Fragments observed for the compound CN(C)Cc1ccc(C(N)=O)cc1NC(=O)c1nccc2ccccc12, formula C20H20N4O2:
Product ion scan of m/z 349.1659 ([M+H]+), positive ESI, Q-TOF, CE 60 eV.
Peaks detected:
ions <- data.frame(mz = c(101.039, 115.055, 128.050, 142.066, 146.061, 217.089, 231.091, 232.100),
  i = c(58, 98, 1000, 43, 30, 55, 28, 52),
  annotation = c(NA, "C9H7+", "C9H6N+", "C10H8N+", "C9H8NO+", NA, "C16H11N2+", "C16H12N2+"))
